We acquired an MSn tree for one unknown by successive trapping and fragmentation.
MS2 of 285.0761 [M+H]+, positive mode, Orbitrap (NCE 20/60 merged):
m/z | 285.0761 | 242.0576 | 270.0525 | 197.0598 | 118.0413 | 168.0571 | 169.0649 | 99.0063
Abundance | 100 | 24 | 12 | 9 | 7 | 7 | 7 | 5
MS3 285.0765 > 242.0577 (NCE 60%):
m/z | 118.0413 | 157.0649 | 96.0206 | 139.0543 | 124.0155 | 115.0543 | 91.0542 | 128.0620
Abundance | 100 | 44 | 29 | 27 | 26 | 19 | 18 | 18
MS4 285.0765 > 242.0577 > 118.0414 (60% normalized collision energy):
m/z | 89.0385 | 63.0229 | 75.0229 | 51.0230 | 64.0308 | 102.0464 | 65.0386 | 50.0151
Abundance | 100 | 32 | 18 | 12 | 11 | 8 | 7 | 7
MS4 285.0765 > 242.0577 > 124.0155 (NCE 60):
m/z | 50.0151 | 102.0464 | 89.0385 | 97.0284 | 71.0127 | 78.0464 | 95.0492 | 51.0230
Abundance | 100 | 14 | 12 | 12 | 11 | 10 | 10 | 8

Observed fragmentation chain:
C16H13O5+ -(C2H3O)-> C14H10O4+ -(C6H4O3)-> C8H6O+
What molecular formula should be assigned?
C16H12O5
Biosynthetic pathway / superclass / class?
Shikimates and Phenylpropanoids > Isoflavonoids
Write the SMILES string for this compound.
COc1cc2c(=O)c(-c3ccc(O)cc3)coc2cc1O
Putative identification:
Glycitein
Most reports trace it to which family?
Fabaceae
